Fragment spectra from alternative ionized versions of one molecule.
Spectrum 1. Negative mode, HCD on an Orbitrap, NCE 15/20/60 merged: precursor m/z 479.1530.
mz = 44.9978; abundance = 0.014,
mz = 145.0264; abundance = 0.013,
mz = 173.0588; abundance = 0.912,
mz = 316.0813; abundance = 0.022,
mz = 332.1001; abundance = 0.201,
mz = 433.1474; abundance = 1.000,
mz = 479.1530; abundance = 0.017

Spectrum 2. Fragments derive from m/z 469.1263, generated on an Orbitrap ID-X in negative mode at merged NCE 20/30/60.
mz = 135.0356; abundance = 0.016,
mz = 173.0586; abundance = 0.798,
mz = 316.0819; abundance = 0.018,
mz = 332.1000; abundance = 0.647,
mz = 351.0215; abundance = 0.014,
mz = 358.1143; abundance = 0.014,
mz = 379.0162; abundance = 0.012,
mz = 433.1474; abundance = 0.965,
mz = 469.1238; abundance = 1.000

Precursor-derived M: 434.1548 from 479.1530 as [M+HCOO]-, 434.1569 from 469.1263 as [M+Cl]-.
{"formula": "C21H21F3N4O3", "fragments": "from the [M+Cl]- precursor, 433.1474 C21H20F3N4O3-", "smiles": "n1c(C)c(=O)n(CCNC(=O)CO)c2cc(NCc3cccc(C(F)(F)F)c3)ccc12"}
